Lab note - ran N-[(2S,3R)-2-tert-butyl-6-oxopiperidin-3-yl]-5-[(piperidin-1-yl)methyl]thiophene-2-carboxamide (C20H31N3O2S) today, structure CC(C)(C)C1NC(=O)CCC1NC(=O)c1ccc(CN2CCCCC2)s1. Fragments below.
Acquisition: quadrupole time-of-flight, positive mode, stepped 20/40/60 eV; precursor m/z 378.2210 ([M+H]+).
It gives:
# major [>30%]
97.011 [C5H5S+] / 293.133 [C15H21N2O2S+] / 378.222 [C20H32N3O2S+]
# moderate [5-30%]
99.027 [C5H7S+] / 125.006 [C6H5OS+] / 139.051 [C6H7N2O2+] / 208.080 [C11H14NOS+] / 237.070
# minor [<5%]
86.097 [C5H12N+] / 113.072 [C5H9N2O+] / 140.017 [C6H6NOS+] / 152.108 [C9H14NO+] / 195.113 [C10H15N2O2+] / 219.059 [C11H11N2OS+]
